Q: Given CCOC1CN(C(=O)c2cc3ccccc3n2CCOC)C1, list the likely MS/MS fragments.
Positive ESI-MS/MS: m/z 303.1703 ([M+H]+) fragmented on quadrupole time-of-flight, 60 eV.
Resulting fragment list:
strong (>30%): 115.055 [C9H7+] 142.066 [C10H8N+] 170.061 [C11H8NO+]
medium (5-30%): 89.039 91.054 130.066 [C9H8N+] 140.050 [C10H6N+] 144.045 [C9H6NO+] 144.080 [C10H10N+]
weak (<5%): 103.055 128.049 [C9H6N+] 129.058 [C9H7N+] 154.065 [C11H8N+] 156.081 [C11H10N+] 158.060 [C10H8NO+] 159.068 [C10H9NO+] 199.087 [C12H11N2O+]
